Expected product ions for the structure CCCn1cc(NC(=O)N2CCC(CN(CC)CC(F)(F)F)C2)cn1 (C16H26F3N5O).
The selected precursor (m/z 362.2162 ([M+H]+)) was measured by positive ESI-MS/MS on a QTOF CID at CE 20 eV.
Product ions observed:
237.121 100 C10H16F3N2O+
362.216 77 C16H27F3N5O+
140.068 25 C5H9F3N+
211.142 16 C9H18F3N2+
152.082 8 C7H10N3O+
235.156 3 C12H19N4O+
CCS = 183.9
